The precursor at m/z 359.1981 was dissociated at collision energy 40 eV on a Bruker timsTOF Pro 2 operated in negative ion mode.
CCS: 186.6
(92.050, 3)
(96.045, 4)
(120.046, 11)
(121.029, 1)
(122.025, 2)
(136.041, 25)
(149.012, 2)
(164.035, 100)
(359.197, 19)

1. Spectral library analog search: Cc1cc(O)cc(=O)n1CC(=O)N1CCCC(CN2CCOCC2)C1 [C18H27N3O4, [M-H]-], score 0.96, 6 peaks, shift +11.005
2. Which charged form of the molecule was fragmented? [M-H]-
3. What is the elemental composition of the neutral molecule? C20H28N2O4
4. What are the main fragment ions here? 164.035 C8H6NO3-, 136.041 C7H6NO2-, 120.046 C7H6NO-
5. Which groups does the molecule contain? amide, pyridine, morpholine
6. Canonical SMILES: Cc1cc(O)cc(=O)n1CC(=O)N1CC(C)(C)OC2(CC3CCC2C3)C1
